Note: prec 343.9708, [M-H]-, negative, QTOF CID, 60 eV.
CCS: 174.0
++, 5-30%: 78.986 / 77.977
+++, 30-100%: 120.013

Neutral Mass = 344.9783
Formula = C11H12BrN3O3S
Fragments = 120.013 C3H6NO2S-, 78.986 CH3O2S-, 77.977 CH2O2S-
Smiles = CC(NS(C)(=O)=O)c1nc(-c2ccc(Br)cc2)no1
